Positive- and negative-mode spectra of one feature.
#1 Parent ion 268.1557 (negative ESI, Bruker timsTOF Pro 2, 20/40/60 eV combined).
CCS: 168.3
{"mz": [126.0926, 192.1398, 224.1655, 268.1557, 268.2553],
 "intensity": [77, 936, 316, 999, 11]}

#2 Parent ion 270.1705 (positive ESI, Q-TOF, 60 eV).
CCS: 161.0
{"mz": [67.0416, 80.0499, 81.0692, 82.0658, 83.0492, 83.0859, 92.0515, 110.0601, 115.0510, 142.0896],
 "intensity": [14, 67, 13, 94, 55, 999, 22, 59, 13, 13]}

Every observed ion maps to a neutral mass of 269.1630 from 268.1557 as [M-H]-; 269.1632 from 270.1705 as [M+H]+.
Formula: C14H23NO4
Fragments: from the [M-H]- precursor, 224.1655 C13H22NO2-, 192.1398 C12H18NO-, 126.0926 C7H12NO-
Smiles: COCC1(C(=O)O)CCN(C(=O)C2(C)CCCC2)C1
Name: 3-(methoxymethyl)-1-(1-methylcyclopentanecarbonyl)pyrrolidine-3-carboxylic acid
